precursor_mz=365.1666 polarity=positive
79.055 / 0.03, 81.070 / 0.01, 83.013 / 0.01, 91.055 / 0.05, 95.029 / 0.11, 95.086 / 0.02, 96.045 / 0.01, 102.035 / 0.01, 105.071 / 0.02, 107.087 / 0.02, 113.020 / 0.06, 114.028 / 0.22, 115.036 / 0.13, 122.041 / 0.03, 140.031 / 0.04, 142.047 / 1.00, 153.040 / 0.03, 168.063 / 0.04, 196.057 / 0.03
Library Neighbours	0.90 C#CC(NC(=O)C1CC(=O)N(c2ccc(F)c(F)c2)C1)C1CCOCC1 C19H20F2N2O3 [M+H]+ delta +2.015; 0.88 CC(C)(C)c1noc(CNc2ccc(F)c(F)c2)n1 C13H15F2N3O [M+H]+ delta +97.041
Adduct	[M+H]+
Candidate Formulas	C19H22F2N2O3 (-1.4 ppm), C15H26F2N4S2 (+7.2 ppm), C15H26FN2O5P (+8.2 ppm), C13H25ClN6O4 (-8.9 ppm), C15H28ClF3O4 (-9.6 ppm); 77 CHNOPSFCl formulas within 10 ppm
Formula	C19H22F2N2O3
Rdbe	9
Smiles	C1C(C2CCOCC2)CN1C(=O)C1CC(=O)N(c2cc(F)cc(F)c2)C1
Instrument	Bruker timsTOF Pro 2
Collision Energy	60 eV
Ccs	193.7
